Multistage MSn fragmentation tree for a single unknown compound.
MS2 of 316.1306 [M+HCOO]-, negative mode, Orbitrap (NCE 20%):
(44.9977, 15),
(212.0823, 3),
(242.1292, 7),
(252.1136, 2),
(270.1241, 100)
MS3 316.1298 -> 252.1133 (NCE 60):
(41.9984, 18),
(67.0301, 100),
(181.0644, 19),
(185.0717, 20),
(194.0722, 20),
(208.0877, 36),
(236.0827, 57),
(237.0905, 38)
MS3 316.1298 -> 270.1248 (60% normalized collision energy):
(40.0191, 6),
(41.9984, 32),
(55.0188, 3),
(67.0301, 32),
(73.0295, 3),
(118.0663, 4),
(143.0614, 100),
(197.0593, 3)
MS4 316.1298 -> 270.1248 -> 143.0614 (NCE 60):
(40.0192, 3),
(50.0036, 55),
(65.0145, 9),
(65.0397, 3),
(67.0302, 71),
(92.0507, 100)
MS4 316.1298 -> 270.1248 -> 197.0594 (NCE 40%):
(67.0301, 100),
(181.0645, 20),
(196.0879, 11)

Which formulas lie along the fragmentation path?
C16H18N3O4- -(CH4O3)-> C15H14N3O-
C16H18N3O4- -(CH2O2)-> C15H16N3O2- -(C6H9NO2)-> C9H7N2-
C16H18N3O4- -(CH2O2)-> C15H16N3O2- -(C4H9O)-> C11H7N3O-
{"formula": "C15H17N3O2", "smiles": "CC(NC(=O)C1(O)CC1)c1ccc(-n2ccnc2)cc1"}
